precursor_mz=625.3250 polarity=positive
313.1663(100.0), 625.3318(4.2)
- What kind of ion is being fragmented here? [2M+H]+
- Monoisotopic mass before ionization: 312.1586
- Formula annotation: C17H20N4O2
- Which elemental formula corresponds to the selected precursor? C34H41N8O4+
- Instrument: Bruker timsTOF Pro 2
- Energy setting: 20 eV
- CCS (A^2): 233.8
